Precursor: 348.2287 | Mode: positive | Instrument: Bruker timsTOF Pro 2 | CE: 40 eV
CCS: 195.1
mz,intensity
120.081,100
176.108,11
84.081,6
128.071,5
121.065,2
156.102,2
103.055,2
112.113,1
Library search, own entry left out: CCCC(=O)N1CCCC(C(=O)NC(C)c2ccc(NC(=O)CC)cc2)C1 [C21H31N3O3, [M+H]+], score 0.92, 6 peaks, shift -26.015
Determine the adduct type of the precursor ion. [M+H]+
Which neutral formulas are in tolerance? C19H29N3O3 (+1.5 ppm), C16H30FN3O4 (-1.8 ppm), C9H27F2N9O3 (+2.7 ppm), C19H32ClF2N (+6.6 ppm); 19 CHNOPSFCl formulas within 10 ppm
Formula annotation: C19H29N3O3
Formula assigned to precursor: C19H30N3O3+
Write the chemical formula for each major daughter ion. 176.108 C11H14NO+; 128.071 C6H10NO2+; 120.081 C8H10N+; 84.081 C5H10N+
Calculate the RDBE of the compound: 7
Elucidated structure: CCOC1CCN(C(=O)NC(C)c2ccc(NC(=O)CC)cc2)CC1
